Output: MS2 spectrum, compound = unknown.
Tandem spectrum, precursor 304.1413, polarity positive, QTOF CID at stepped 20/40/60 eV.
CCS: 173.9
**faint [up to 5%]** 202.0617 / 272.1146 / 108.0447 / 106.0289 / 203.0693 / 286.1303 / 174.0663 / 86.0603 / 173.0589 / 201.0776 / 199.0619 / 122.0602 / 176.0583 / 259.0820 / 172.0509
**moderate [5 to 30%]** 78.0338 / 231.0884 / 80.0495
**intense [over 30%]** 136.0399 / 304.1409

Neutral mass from [M+H]+: 304.1413 - 1.0073 = 303.1340 Da.
We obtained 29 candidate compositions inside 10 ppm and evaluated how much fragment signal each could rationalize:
C11H18FN5O4 -0.9 ppm, 83%
C12H22N3O4P -2.5 ppm, 93%
C14H17N5O3 +2.9 ppm, 100%
C9H18ClN9O +5.7 ppm, 98%
Equal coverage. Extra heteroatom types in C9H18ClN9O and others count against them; C14H17N5O3 stands (+2.9 ppm, RDBE 9).
Here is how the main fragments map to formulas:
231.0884 C11H11N4O2+, loss of C3H7NO
202.0617 C10H8N3O2+, loss of C4H10N2O
136.0399 C7H6NO2+, loss of C7H12N4O
80.0495 C5H6N+, loss of C9H12N4O3
78.0338 C5H4N+, loss of C9H14N4O3
Bond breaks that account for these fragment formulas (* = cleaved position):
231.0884 *Cn1cc(NC(=O)c2cccnc2OC)cn1
136.0399 *C(=O)c1cccnc1OC
80.0495 *c1cccnc1*
78.0338 *c1cccnc1*
Name: N-{1-[(dimethylcarbamoyl)methyl]-1H-pyrazol-4-yl}-2-methoxypyridine-3-carboxamide; Formula: C14H17N5O3; SMILES: COc1ncccc1C(=O)Nc1cnn(CC(=O)N(C)C)c1
